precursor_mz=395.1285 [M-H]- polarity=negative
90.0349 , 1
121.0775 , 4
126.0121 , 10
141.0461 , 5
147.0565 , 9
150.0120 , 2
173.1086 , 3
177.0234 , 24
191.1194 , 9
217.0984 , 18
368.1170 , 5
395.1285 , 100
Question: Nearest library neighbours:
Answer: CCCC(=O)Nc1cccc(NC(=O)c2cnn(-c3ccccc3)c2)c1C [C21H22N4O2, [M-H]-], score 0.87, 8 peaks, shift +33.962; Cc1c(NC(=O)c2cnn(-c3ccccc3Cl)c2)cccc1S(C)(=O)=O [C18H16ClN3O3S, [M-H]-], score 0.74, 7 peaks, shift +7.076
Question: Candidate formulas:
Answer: C14H26ClF4N2O2P (+0.3 ppm), C21H21ClN4O2 (+1.2 ppm), C17H27F2O4PS (+5.6 ppm), C18H31Cl2O3P (-7.6 ppm), C12H22FN6O6P (+8.9 ppm); 160 CHNOPSFCl formulas within 10 ppm
Question: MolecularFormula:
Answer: C21H21ClN4O2
Question: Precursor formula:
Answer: C21H20ClN4O2-
Question: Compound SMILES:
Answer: CCCC(=O)Nc1cccc(NC(=O)c2cnn(-c3ccccc3Cl)c2)c1C
Question: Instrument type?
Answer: Bruker timsTOF Pro 2
Question: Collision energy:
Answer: 20/40/60 eV combined
Question: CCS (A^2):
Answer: 206.1
